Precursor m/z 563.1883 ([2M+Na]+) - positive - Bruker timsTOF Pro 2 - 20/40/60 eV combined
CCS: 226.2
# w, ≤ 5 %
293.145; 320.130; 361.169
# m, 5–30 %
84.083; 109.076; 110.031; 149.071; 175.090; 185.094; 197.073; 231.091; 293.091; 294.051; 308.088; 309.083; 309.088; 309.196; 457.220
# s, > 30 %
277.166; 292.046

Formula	C15H14N2O3
Smiles	Cc1occc1C(=O)N1c2ccccc2CC1C(N)=O
